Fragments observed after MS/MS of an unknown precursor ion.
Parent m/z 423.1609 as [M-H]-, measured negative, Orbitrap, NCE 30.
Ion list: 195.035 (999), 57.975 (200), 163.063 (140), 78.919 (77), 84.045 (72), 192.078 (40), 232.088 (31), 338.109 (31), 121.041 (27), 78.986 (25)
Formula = C21H24N6O2S
Smiles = N1(c2nnc(N3CCCC3C(=O)NCCc3c[nH]c4ccccc34)s2)CCCC1=O
